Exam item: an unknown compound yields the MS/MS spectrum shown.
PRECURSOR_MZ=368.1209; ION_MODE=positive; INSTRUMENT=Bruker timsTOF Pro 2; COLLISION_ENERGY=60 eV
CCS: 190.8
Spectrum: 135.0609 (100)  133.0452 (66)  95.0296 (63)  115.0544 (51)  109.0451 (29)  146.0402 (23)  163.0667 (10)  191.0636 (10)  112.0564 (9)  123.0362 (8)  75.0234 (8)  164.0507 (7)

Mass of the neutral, [M+H]+ basis: 368.1209 - 1.0073 = 367.1136 Da
The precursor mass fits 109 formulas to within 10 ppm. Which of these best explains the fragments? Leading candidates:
C13H15F2N9S -0.8 ppm, 100%
C20H15F2N3O2 +1.1 ppm, 100%
C17H16F3N3O3 -2.0 ppm, 100%
C10H13F4N9O2 +2.2 ppm, 100%
NOTE: C20H15F2N3O2 and C13H15F2N9S tie on coverage -> reporting C20H15F2N3O2 (+1.1 ppm, RDBE 14)
Working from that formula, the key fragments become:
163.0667 C9H8FN2+, loss of C11H8FNO2
146.0402 C9H5FN+, loss of C11H11FN2O2
135.0609 C9H8F+, loss of C11H8FN3O2
133.0452 C9H6F+, loss of C11H10FN3O2
115.0544 C9H7+, loss of C11H9F2N3O2
109.0451 C7H6F+, loss of C13H10FN3O2; fluorobenzyl
95.0296 C6H4F+, loss of C14H12FN3O2
Identified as N-(5-fluoro-2,3-dihydro-1H-inden-1-yl)-1-(4-fluorophenyl)-6-oxo-1,6-dihydropyridazine-3-carboxamide (C20H15F2N3O2); SMILES: O=C(NC1CCc2cc(F)ccc21)c1ccc(=O)n(-c2ccc(F)cc2)n1
